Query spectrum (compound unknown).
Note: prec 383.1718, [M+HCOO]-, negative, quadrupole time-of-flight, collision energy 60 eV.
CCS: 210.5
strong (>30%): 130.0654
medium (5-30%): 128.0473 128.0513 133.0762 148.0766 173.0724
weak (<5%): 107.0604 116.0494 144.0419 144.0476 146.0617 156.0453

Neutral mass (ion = [M+HCOO]-): 383.1718 - 44.9982 = 338.1736 Da.
Candidates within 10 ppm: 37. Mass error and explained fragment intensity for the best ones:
C14H23ClN8 +0.5 ppm, 100%
C19H22N4O2 -2.0 ppm, 98%
C12H22N10S -4.0 ppm, 100%
Tie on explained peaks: C19H22N4O2 vs C14H23ClN8. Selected C19H22N4O2 at -2.0 ppm, RDBE 11.
Diagnostic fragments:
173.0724 C10H9N2O-, loss of C10H14N2O3
148.0766 C9H10NO-, loss of C11H13N3O3
133.0762 C8H9N2-, loss of C12H14N2O4
130.0654 C9H8N-, loss of C11H15N3O4
128.0513 C9H6N-, loss of C11H17N3O4
Fragment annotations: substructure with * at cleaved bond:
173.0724 *NC(=O)NC1c2ccccc2CC1*
148.0766 *NC1c2ccccc2CC1O
133.0762 *Cc1cnc(C2CC2)nc1
130.0654 *NC1c2ccccc2CC1*
The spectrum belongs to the C19H22N4O2 compound O=C(NCCc1cnc(C2CC2)nc1)NC1c2ccccc2CC1O.
